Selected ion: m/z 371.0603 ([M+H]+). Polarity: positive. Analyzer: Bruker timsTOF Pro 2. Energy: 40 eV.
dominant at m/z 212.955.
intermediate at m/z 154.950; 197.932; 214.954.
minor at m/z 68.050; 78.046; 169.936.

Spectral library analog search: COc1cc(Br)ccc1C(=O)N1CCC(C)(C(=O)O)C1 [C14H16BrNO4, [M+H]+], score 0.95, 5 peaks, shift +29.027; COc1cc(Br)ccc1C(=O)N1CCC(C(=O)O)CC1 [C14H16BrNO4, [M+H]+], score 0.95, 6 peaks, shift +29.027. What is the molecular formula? C15H19BrN2O4. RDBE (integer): 7. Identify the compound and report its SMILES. CNC(=O)CC1CN(C(=O)c2c(Br)cccc2OC)CC1O. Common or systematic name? rac-2-[(3R,4S)-1-(2-bromo-6-methoxybenzoyl)-4-hydroxypyrrolidin-3-yl]-N-methylacetamide.
